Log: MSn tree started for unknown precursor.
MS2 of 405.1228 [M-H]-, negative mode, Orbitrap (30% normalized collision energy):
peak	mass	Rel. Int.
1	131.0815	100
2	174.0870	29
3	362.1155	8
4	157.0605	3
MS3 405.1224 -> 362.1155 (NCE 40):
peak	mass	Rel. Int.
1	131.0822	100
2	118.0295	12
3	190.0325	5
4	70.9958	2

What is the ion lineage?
C18H21N4O5S- -(CHNO)-> C17H20N3O4S-
formula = C18H22N4O5S
smiles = COc1ccccc1-c1nc(CC(=O)NC(CCCNC(N)=O)C(=O)O)cs1
